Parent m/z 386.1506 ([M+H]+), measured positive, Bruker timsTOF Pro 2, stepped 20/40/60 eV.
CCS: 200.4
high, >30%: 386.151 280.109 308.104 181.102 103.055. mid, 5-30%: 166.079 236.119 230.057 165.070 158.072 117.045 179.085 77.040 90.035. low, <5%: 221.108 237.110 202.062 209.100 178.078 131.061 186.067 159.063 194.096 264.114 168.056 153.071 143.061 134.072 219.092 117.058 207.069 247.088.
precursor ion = C23H20N3O3+
neutral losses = C6H6 (benzene) to 308.104
diagnostic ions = 77.040 = phenyl
formula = C23H19N3O3
groups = amide, benzene ring
smiles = CC(C(=O)Nc1cccc(-c2noc(=O)[nH]2)c1)(c1ccccc1)c1ccccc1
